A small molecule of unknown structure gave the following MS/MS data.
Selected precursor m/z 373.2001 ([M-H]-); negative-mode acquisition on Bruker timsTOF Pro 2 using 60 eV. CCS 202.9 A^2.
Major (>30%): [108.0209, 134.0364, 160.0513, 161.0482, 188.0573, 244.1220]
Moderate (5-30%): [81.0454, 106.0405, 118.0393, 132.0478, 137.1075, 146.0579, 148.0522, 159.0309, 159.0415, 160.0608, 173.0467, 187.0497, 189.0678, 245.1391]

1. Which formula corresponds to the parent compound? C18H26N6O3
2. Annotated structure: Cc1nn(C(C)(C)C)cc1C(=O)Nc1cnn(CC(=O)N2CCOCC2)c1
